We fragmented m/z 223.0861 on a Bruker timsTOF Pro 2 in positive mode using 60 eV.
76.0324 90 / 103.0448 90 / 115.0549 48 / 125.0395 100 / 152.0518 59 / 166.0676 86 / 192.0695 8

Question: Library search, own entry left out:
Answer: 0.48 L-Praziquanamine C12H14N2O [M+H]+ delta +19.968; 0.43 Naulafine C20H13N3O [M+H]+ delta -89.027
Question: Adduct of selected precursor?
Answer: [M+H-CH3OH]+
Question: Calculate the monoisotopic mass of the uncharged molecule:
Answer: 254.1055
Question: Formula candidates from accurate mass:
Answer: C7H18N4O4S (+0.6 ppm), C15H14N2O2 (-1.9 ppm), C9H19ClN2O4 (+6.7 ppm), C13H19O3P (-8.4 ppm), C11H10N8 (+8.6 ppm); 20 CHNOPSFCl formulas within 10 ppm
Question: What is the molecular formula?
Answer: C15H14N2O2
Question: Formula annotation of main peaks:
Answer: 192.0695 C13H8N2+; 166.0676 C12H8N+; 125.0395 C10H5+; 115.0549 C9H7+; 76.0324 C6H4+
Question: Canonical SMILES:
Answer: COC(=O)c1ccc(C=C(C)c2cnccn2)cc1
